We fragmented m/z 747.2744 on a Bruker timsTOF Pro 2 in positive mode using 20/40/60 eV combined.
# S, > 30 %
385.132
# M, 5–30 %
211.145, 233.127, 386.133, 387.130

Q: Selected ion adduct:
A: [2M+Na]+
Q: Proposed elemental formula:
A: C17H22N4O3S
Q: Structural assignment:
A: O=C(CN1CCOCC1c1nc(-c2cccs2)no1)NCC1CCC1
